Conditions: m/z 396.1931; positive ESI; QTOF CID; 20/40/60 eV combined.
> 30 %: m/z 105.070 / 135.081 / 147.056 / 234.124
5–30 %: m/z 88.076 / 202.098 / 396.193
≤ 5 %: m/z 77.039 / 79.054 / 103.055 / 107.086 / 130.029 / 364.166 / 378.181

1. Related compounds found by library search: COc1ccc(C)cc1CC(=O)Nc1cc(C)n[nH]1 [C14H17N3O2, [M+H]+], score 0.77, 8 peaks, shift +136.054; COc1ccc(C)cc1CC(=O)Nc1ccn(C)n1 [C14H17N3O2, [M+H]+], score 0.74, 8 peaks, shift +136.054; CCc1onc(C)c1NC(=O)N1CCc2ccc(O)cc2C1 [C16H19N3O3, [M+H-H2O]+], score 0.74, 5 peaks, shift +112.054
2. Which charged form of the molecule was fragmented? [M+H]+
3. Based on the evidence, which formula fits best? C22H25N3O4
4. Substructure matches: amide; methoxy; benzene ring; pyrimidine
5. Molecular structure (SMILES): O=C(Cc1cc(C)ccc1OC)N(CCOC)Cc1nc2ccccc2c(=O)[nH]1
